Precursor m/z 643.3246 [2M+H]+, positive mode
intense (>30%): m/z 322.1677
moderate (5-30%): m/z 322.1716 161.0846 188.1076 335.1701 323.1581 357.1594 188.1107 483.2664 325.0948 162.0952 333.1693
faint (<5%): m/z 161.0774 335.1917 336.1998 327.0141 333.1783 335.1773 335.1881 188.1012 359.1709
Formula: C18H19N5O
Fragments: 322.1677 C18H20N5O+; 188.1076 C12H14NO+
Smiles: C(#N)c1cc(C)nc(NC(C)c2ccc(NC(=O)C3CC3)cc2)n1
Instrument: Bruker timsTOF Pro 2
Collision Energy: 20 eV
Ccs: 247.0
